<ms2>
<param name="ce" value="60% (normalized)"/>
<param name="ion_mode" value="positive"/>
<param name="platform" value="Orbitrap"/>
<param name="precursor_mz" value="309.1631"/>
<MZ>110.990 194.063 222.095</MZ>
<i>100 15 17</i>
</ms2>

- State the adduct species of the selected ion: [M+H]+
- What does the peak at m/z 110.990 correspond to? C5H3OS+
- From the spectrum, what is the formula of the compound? C16H24N2O2S
- Anyone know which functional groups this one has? amide, tertiary amine, piperidine, morpholine, thiophene
- Which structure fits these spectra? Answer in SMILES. c1cc(C(=O)N2CCCCC2CCN2CCOCC2)cs1
- Compound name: 4-{2-[1-(THIOPHENE-3-CARBONYL)PIPERIDIN-2-YL]ETHYL}MORPHOLINE
